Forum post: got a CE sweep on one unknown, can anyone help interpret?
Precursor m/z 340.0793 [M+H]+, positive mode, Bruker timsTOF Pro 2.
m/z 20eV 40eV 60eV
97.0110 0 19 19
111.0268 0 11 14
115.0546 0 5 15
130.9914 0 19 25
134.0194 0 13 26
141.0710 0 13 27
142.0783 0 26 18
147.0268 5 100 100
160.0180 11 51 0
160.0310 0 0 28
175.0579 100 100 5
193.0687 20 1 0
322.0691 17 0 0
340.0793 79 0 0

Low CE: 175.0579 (C11H11S+) most intense. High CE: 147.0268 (C9H7S+) most intense.
Fragment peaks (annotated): 322.0691 C14H16N3O2S2+; 193.0687 C11H13OS+; 175.0579 C11H11S+; 147.0268 C9H7S+; 134.0194 C8H6S+; 130.9914 C3H3N2O2S+; 111.0268 C6H7S+; 97.0110 C5H5S+
Formula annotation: C14H17N3O3S2
Deduced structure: O=S(=O)(c1ncc[nH]1)N1CCC2(CC1)OCCc1ccsc12
Library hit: 1-(1H-imidazole-2-sulfonyl)-4',5'-dihydrospiro[piperidine-4,7'-thieno[2,3-c]pyran]
